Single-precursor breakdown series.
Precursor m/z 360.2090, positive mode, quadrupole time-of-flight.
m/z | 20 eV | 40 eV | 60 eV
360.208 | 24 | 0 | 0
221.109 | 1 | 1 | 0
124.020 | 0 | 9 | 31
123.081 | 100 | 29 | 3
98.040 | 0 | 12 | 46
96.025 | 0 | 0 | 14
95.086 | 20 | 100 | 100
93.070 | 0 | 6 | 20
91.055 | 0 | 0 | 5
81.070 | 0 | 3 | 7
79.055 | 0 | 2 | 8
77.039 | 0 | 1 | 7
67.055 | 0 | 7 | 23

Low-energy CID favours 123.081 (C8H11O+), whereas high-energy CID favours 95.086 (C7H11+).
Q: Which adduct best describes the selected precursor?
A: [M+H]+
Q: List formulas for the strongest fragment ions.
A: 124.020 C6H3FNO+; 123.081 C8H11O+; 98.040 C5H5FN+; 96.025 C5H3FN+; 95.086 C7H11+; 93.070 C7H9+; 67.055 C5H7+
Q: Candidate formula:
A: C20H26FN3O2
Q: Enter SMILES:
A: CC1CC(NC(=O)C23CCCCC2C3)CCN1C(=O)c1ccncc1F
Q: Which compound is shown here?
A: N-[1-(3-fluoropyridine-4-carbonyl)-2-methylpiperidin-4-yl]bicyclo[4.1.0]heptane-1-carboxamide
